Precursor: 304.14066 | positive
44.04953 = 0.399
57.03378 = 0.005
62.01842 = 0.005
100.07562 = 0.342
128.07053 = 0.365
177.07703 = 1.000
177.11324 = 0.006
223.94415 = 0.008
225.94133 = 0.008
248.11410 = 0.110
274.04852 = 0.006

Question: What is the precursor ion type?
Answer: [M+H]+
Question: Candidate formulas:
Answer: C13H25Cl2F2N (+0.6 ppm), C14H17N5O3 (+0.8 ppm), C7H23ClN7O2P (-1.8 ppm), C10H21F3N3O2P (+3.4 ppm), C9H18ClN9O (+3.6 ppm); 14 CHNOPSFCl formulas within 5 ppm
Question: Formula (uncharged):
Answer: C14H17N5O3
Question: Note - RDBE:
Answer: 9
Question: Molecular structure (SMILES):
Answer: CCC(=O)NC(C)C(=O)Nc1cccc(-c2n[nH]c(=O)[nH]2)c1
Question: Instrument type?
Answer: Orbitrap ID-X
Question: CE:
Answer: NCE 20
